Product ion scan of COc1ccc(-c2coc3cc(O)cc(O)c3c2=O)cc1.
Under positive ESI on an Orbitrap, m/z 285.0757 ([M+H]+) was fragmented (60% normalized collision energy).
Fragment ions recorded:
major (> 30 %): 118.0414 [C8H6O+]	124.0156	152.0106	153.0183 [C7H5O4+]	158.0364	170.0212	213.0551	242.0579 [C14H10O4+]
